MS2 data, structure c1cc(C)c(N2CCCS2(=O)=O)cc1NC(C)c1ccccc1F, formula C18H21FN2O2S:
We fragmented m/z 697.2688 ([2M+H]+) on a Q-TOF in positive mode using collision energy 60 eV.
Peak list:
103.055:45[C8H7+] 135.092:207 161.108:124[C10H13N2+] 163.123:24[C10H15N2+] 227.085:999
